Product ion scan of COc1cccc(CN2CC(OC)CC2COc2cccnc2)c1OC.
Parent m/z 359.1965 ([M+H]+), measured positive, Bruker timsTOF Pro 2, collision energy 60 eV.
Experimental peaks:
S [over 30%]: 136.0526 135.0450 91.0549
W [up to 5%]: 77.0394 78.0464
CCS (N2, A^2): 181.1
